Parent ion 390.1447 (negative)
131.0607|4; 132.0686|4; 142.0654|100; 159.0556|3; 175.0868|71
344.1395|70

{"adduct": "[M+HCOO]-", "neutral_mass": "345.1477", "formula": "C21H19N3O2", "fragments": "344.1395 C21H18N3O2-, 175.0868 C10H11N2O-, 142.0654 C10H8N-, 132.0686 C8H8N2-, 131.0607 C8H7N2-", "groups": "amide, urea, benzene ring", "smiles": "CC(=O)N1CCc2cc(NC(=O)Nc3cccc4ccccc34)ccc21", "instrument": "Orbitrap ID-X", "collision_energy": "merged NCE 15/20/60"}
